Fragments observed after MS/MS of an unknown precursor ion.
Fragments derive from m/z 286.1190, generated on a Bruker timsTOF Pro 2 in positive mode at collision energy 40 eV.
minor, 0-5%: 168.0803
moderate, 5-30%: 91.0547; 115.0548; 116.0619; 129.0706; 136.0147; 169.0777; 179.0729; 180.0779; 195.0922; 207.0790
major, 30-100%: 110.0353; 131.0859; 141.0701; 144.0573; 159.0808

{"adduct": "[M+H]+", "formula": "C15H15N3O3", "groups": "carboxylic acid, amide, benzene ring, pyrazole", "smiles": "Cc1cccc(C2CC2C(=O)Nc2cc(C(=O)O)[nH]n2)c1", "name": "rac-3-[(1R,2R)-2-(3-methylphenyl)cyclopropaneamido]-1H-pyrazole-5-carboxylic acid"}
